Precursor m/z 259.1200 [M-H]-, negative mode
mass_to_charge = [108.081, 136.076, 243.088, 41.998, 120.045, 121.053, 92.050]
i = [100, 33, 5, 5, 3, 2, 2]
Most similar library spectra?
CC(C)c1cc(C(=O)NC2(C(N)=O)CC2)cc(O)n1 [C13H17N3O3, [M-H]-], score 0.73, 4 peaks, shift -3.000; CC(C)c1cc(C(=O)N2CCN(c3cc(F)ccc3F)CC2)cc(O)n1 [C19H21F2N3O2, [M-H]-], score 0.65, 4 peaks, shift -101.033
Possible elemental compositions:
C13H16N4O2 (-0.2 ppm), C10H20ClF3N2 (+2.2 ppm), C12H20O6 (+5.0 ppm); 8 CHNOPSFCl formulas within 5 ppm
Elemental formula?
C13H16N4O2
What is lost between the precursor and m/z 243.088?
CH4
Total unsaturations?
8
List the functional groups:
amide, pyridine, pyrazole
Which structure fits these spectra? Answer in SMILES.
CC(C)c1cc(C(=O)Nc2ccnn2C)cc(=O)[nH]1
Instrument:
Orbitrap ID-X
Collision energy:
60% (normalized)
